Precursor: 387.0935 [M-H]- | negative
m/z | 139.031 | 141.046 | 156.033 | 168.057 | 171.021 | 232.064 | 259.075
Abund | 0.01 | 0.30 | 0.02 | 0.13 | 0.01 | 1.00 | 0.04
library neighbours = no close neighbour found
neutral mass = 388.1005
candidate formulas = C12H16F4N4O6 (+0.5 ppm), C18H17FN4O3S (+0.6 ppm), C19H10F2N8 (+2.9 ppm), C15H24ClF3N2S2 (-3.5 ppm), C17H20Cl2F2N4 (-6.5 ppm); 169 CHNOPSFCl formulas within 10 ppm
formula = C18H17FN4O3S
groups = amide, sulfonamide, benzene ring, pyrazole, aryl fluoride
smiles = CN(C)S(=O)(=O)c1ccc(F)c(NC(=O)c2cnn(-c3ccccc3)c2)c1
instrument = Bruker timsTOF Pro 2
collision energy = 60 eV
ccs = 199.6
